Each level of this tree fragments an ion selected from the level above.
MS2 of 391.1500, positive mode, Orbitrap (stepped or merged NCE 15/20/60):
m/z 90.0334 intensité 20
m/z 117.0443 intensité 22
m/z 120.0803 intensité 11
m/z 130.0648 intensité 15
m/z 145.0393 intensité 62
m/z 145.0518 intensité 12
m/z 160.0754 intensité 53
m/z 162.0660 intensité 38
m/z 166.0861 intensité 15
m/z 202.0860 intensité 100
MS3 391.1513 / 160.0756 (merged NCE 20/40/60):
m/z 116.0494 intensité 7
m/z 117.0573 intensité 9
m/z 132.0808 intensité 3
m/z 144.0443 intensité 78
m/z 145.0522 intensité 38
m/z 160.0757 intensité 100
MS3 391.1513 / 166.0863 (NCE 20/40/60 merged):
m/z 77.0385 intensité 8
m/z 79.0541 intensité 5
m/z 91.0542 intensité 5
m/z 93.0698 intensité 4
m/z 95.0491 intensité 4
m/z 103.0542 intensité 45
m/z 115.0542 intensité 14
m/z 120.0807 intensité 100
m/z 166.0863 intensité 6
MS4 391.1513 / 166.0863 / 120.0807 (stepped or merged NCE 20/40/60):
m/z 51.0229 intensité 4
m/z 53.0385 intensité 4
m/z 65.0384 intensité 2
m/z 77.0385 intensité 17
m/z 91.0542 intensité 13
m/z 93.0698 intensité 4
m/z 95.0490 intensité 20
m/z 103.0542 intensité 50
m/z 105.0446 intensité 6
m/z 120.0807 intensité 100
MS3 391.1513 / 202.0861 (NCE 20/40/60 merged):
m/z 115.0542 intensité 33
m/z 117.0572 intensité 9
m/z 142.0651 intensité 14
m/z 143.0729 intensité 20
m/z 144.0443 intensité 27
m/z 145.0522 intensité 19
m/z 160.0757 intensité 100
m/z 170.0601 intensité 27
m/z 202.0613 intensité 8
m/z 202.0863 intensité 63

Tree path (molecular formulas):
C20H19N6O3+, minus C10H9N5O2 gives C10H10NO+
C20H19N6O3+, minus C11H7N5O gives C9H12NO2+, minus CH2O2 gives C8H10N+
C20H19N6O3+, minus C8H7N5O gives C12H12NO2+
Which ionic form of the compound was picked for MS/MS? [M+H]+. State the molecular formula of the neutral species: C20H18N6O3. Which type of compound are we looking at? Benzenoids / Benzene and substituted derivatives. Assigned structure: COC(=O)C(Cc1c[nH]c2ccccc12)NC(=O)c1ccccc1-n1cnnn1.
